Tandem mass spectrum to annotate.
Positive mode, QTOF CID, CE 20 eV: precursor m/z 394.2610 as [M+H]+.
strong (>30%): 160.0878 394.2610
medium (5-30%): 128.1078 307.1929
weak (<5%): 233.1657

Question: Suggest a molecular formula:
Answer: C23H31N5O
Question: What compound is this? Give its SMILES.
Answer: Cc1nn(C)c2ncc(CN(Cc3ccccc3)C(C)CN3CCOCC3)cc12
Question: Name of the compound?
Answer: benzyl({1,3-dimethyl-1H-pyrazolo[3,4-b]pyridin-5-yl}methyl)[1-(morpholin-4-yl)propan-2-yl]amine
